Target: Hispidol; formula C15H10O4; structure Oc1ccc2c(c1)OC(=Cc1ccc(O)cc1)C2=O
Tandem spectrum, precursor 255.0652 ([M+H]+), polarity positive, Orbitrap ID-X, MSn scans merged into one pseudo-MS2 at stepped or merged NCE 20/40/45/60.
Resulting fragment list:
# high
255.0654 [C15H11O4+] 199.0753 [C13H11O2+] 137.0232 [C7H5O3+] 181.0648 [C13H9O+] 81.0334 [C5H5O+] 152.0620
# mid
209.0599 [C14H9O2+] 91.0541 [C7H7+] 53.0386 153.0698 128.0620 68.9970 [C3HO2+] 227.0706 [C14H11O3+] 126.0463 65.0385 [C5H5+] 237.0551 [C15H9O3+]
